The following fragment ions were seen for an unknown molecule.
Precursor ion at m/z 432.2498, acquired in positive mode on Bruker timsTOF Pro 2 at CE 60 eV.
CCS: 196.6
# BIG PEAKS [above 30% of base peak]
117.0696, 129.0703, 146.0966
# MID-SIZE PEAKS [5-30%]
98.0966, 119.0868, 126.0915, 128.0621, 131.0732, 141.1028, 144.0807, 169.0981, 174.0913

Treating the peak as [M+H]+ leaves a neutral of 432.2498 - 1.0073 = 431.2425 Da.
Taking C23H33N3O5 from the 81 candidates at 10 ppm (+1.2 ppm error, RDBE 9).
Fragments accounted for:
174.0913 C11H12NO+, loss of C12H22N2O4
146.0966 C10H12N+, loss of C13H22N2O5
131.0732 C9H9N+, loss of C14H25N2O5
129.0703 C10H9+, loss of C13H25N3O5
117.0696 C9H9+, loss of C14H25N3O5
Compound: N(CC1CCCCN1C(=O)OC(C)(C)C)C(=O)C(=O)N1CCc2ccccc2C1CO; Formula: C23H33N3O5
